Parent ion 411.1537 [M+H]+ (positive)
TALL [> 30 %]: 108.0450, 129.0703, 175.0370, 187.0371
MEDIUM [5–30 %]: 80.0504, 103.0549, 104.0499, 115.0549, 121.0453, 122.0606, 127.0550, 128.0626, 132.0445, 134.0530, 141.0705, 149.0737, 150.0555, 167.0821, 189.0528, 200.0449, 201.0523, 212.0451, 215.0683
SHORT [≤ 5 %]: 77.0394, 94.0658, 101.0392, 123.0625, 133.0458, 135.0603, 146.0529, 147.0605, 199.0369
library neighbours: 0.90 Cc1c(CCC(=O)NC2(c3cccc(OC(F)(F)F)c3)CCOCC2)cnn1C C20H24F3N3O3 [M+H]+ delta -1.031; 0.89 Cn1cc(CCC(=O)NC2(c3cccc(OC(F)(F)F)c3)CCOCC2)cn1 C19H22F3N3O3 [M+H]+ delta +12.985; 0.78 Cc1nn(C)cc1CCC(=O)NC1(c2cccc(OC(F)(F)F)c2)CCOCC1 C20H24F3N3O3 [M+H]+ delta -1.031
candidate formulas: C11H24ClN10O3P (+1.3 ppm), C18H26F4N2S2 (-2.3 ppm), C20H21F3N2O4 (+2.6 ppm), C14H26ClF3N2O6 (+8.0 ppm); 180 CHNOPSFCl formulas within 10 ppm
formula: C20H21F3N2O4
fragments: 187.0371 C9H6F3O+, 175.0370 C8H6F3O+, 129.0703 C10H9+
smiles: O=C(CCc1ccc(=O)[nH]c1)NC1(c2cccc(OC(F)(F)F)c2)CCOCC1
instrument: Bruker timsTOF Pro 2
collision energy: 60 eV
